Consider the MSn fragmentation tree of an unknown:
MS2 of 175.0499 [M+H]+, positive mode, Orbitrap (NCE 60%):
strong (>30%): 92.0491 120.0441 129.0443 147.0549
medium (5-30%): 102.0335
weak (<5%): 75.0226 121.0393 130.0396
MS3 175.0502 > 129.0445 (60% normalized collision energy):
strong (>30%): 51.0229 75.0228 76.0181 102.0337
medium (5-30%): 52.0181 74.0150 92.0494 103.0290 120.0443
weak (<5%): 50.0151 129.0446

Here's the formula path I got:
C9H7N2O2+ -(CH2O2)-> C8H5N2+
Give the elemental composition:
C9H6N2O2
Structure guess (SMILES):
O=C(O)c1ccc2cccnc2n1
Which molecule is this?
1,8-Naphthyridine-2-carboxylic acid
